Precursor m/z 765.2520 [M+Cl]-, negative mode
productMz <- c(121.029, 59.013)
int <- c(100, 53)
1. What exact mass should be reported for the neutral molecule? 730.2837
2. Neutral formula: C37H46O15
3. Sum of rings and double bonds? 15
4. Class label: Organic acids and derivatives / Carboxylic acids and derivatives
5. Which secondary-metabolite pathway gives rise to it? Terpenoids > Diterpenoids > Jatrophane diterpenoids
6. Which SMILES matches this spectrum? C=C1C(OC(C)=O)C(OC(=O)c2ccccc2)C(OC(C)=O)C(C)(C)C2OC(O)(C(C)C2=O)C2(OC(C)=O)CC(C)C(OC(C)=O)C2C1OC(C)=O
7. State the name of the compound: Kansuinin A
8. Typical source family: Euphorbiaceae
9. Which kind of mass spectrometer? Orbitrap ID-X
10. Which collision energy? 60% (normalized)
